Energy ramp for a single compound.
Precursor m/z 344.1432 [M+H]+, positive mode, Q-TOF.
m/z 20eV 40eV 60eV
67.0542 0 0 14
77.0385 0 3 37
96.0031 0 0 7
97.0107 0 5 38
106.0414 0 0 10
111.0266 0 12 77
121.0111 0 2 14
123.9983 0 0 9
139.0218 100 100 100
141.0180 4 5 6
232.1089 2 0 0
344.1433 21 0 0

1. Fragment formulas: 139.0218 C7H7OS+, 121.0111 C7H5S+, 111.0266 C6H7S+, 97.0107 C5H5S+, 67.0542 C5H7+
2. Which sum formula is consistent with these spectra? C18H21N3O2S
3. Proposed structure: CCc1ccsc1C(=O)N1CCC(NC(=O)c2cccnc2)CC1
